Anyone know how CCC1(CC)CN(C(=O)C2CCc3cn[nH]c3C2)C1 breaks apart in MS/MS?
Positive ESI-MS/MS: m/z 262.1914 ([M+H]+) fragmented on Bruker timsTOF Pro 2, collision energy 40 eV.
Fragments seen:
(77.0388, 4%), (80.0498, 2%), (81.0452, 3%), (81.0575, 2%), (94.0657, 19%), (104.0502, 3%), (114.1286, 25%), (121.0768, 100%).
Collision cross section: 166.0
